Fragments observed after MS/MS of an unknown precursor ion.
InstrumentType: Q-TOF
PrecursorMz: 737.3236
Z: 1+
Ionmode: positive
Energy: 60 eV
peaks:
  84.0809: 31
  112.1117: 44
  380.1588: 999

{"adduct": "[2M+Na]+", "precursor_ion": "C38H46N6NaO8+", "fragments": "380.1588 C19H23N3NaO4+; 112.1117 C7H14N+; 84.0809 C5H10N+", "formula": "C19H23N3O4", "smiles": "CCN1CCCC(NC(=O)c2ncoc2-c2ccc3c(c2)OCCO3)C1"}
